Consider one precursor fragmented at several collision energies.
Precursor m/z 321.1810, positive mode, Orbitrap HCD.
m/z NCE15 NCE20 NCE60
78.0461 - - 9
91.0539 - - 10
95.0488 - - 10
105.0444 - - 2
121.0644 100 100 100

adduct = [M+H]+
fragments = 121.0644 C8H9O+; 95.0488 C6H7O+
formula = C17H24N2O4
smiles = COc1ccc(COCC(=O)N2CCCC2C(=O)N(C)C)cc1
